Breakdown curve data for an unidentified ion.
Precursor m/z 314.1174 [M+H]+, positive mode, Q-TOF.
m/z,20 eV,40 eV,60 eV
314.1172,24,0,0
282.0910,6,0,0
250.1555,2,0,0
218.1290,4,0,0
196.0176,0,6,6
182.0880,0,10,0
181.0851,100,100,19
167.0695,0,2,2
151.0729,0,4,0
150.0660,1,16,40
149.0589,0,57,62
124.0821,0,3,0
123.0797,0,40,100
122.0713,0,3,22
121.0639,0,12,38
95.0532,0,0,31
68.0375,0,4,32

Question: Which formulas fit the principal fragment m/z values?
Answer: 150.0660 C7H8N3O+; 122.0713 C6H8N3+
Question: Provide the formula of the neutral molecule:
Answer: C13H19N3O4S
Question: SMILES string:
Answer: n1c(NS(=O)(=O)CCCC=C)c(C(=O)OC)n2c1CCC2
